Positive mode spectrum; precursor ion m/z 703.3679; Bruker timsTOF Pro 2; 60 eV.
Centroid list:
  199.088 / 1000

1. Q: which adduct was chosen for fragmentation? [2M+H]+
2. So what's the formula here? C18H21N7O
3. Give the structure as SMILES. C1C(c2nnn[nH]2)CCCN1C(=O)c1ccc(-n2nc(C)cc2C)cc1
